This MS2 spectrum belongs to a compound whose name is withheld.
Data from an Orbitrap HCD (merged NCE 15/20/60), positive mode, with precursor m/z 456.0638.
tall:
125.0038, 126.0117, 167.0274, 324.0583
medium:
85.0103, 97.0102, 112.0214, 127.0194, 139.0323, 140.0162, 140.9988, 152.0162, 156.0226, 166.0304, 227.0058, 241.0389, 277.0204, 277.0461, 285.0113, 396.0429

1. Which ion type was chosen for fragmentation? [M+H]+
2. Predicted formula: C16H17N5O7S2
3. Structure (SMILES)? CON=C(C(=O)NC1C(=O)N2C(C(=O)O)=C(COC(C)=O)CSC12)c1csc(N)n1
4. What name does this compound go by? cefotaxime
